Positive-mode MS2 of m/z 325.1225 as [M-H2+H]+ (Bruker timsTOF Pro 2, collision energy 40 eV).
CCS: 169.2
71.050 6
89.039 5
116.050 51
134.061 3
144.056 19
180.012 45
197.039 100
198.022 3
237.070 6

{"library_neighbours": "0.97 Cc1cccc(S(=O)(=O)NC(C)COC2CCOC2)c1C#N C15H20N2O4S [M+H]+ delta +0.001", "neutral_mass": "326.1300", "formula": "C15H22N2O4S", "precursor_ion": "C15H21N2O4S+", "smiles": "O(CC)CC(=O)Nc1ccc(C)c(S(=O)(=O)NC2CC2)c1C", "name": "N-[3-(cyclopropylsulfamoyl)-2,4-dimethylphenyl]-2-ethoxyacetamide"}
